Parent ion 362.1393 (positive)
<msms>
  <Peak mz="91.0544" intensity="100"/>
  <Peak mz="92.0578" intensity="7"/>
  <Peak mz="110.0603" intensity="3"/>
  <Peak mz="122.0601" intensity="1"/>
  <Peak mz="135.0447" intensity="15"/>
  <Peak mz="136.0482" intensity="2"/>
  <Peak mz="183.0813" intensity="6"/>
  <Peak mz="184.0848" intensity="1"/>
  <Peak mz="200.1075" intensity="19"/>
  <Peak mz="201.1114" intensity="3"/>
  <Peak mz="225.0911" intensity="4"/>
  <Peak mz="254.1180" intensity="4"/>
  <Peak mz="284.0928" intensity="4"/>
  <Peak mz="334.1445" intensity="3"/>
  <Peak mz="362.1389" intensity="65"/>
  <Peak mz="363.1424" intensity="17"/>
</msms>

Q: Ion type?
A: [M+H]+
Q: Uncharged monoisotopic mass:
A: 361.1314
Q: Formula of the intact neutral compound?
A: C22H19NO4
Q: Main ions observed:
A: 200.1075 C13H14NO+, 135.0447 C8H7O2+, 91.0544 C7H7+
Q: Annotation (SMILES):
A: O=C(Nc1ccc(OCc2ccccc2)cc1)C1COc2ccccc2O1
Q: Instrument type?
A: Bruker timsTOF Pro 2
Q: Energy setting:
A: 20 eV
Q: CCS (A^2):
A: 192.2
